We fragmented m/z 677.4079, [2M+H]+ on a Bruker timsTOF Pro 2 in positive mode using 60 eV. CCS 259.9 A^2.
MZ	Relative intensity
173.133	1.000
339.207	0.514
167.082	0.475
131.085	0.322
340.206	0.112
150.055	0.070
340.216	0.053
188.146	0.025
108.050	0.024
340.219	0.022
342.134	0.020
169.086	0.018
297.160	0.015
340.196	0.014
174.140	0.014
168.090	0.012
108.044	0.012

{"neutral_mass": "338.1994", "precursor_ion": "C42H53N4O4+", "formula": "C21H26N2O2", "smiles": "CC(C)c1ccc2c(c1)C(NC(=O)CCc1ccc(=O)[nH]c1)CCC2", "name": "3-(6-oxo-1,6-dihydropyridin-3-yl)-N-[(1S)-7-(propan-2-yl)-1,2,3,4-tetrahydronaphthalen-1-yl]propanamide"}
